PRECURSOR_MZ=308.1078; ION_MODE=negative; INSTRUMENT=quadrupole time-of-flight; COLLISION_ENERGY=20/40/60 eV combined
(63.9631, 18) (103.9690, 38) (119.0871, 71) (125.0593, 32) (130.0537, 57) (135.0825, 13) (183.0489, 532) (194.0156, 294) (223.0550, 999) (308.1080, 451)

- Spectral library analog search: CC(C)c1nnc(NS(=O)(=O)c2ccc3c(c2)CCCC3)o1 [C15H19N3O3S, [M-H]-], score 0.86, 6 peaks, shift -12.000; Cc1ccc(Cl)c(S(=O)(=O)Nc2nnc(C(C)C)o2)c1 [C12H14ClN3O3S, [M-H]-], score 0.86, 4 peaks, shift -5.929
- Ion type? [M-H]-
- Predicted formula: C14H19N3O3S
- Top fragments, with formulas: 183.0489 C9H11O2S-, 119.0871 C9H11-
- Top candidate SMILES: CCCc1ccc(S(=O)(=O)Nc2nnc(CCC)o2)cc1
